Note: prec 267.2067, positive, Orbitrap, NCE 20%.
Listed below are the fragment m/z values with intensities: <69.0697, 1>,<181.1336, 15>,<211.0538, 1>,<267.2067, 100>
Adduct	[M+H]+
Formula	C15H26N2O2
Rdbe	4
Smiles	CC(C)C1COC(C(C)(C)C2=NC(C(C)C)CO2)=N1
